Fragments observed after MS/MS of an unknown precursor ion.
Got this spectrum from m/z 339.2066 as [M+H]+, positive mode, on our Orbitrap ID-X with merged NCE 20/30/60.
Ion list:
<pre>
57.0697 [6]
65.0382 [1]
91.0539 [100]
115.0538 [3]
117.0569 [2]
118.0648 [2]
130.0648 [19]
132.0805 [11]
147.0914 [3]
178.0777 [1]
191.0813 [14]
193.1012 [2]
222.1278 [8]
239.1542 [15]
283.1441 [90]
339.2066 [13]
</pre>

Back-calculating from [M+H]+, 339.2066 - 1.0073 yields a neutral mass of 338.1993 Da.
Candidate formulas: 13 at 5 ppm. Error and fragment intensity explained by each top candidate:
C21H26N2O2 -0.3 ppm, 100%
C16H27ClN6 +2.2 ppm, 85%
C14H26N8S -2.3 ppm, 90%
C18H27FN2O3 -3.7 ppm, 58%
C14H23FN8O +4.3 ppm, 63%
Peak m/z 239.1542 is consistent with C16H19N2+, a subformula of C21H26N2O2 but not of C14H26N8S.
Fragment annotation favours C21H26N2O2, with a -0.3 ppm error and RDBE of 10.
Top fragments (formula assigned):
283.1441 C17H19N2O2+, loss of butene (C4H8)
239.1542 C16H19N2+, loss of a Boc group, as isobutene + CO2 (C5H8O2)
191.0813 C10H11N2O2+, loss of C11H16
130.0648 C9H8N+, loss of C12H19NO2
91.0539 C7H7+, loss of C14H20N2O2; benzyl/tropylium
Result: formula C21H26N2O2, SMILES CC(C)(C)OC(=O)NCc1cccc2c1CN(Cc1ccccc1)C2
